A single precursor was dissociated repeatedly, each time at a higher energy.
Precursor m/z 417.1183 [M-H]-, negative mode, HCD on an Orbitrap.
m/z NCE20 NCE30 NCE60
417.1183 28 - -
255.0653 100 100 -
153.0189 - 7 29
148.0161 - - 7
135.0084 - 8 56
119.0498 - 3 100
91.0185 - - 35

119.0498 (C8H7O-) becomes the base peak at high energy, while 255.0653 (C15H11O4-) holds that role at low energy.
Can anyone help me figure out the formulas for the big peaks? 255.0653 C15H11O4-, 135.0084 C7H3O3-, 119.0498 C8H7O-, 91.0185 C6H3O-. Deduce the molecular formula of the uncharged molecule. C21H22O9. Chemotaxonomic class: Phenylpropanoids and polyketides > Flavonoids > Flavonoid glycosides. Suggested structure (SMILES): O=C1CC(c2ccc(OC3OC(CO)C(O)C(O)C3O)cc2)Oc2cc(O)ccc21. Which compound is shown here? Liquiritin.
